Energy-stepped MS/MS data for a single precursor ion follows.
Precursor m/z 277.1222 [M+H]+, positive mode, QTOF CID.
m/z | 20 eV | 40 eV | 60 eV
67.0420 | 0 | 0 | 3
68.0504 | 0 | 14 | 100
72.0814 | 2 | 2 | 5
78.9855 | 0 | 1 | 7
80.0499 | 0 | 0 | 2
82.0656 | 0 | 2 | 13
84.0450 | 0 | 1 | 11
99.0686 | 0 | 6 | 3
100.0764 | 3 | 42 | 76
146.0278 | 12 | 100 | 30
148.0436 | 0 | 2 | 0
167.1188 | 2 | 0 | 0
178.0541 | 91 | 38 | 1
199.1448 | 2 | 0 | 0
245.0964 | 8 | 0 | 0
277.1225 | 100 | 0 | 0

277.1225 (C11H21N2O4S+) rules the low-energy spectrum, and 68.0504 (C4H6N+) rules the high-energy one.
{"formula": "C11H20N2O4S", "smiles": "COC1CC(C(=O)N2CCCC2)N(S(C)(=O)=O)C1"}
